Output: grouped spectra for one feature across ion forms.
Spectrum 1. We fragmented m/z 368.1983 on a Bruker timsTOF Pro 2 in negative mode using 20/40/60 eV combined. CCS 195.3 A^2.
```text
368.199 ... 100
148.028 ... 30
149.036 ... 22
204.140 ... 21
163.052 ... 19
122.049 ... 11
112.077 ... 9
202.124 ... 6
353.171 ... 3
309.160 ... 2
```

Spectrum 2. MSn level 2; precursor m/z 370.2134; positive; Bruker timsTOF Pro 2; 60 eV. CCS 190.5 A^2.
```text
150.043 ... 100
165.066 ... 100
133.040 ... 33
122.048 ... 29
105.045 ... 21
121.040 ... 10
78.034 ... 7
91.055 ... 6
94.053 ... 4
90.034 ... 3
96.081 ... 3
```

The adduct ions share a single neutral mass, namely 369.2056 from 368.1983 as [M-H]-, 369.2061 from 370.2134 as [M+H]+.
FORMULA: C21H27N3O3
FRAGMENTS: from the [M-H]- precursor, 204.140 C13H18NO-, 163.052 C8H7N2O2-, 149.036 C7H5N2O2-, 148.028 C7H4N2O2-, 122.049 C6H6N2O-
SMILES: COc1ccc(NC(=O)N2CCCC(CO)(Cc3ccccc3)C2)c(C)n1
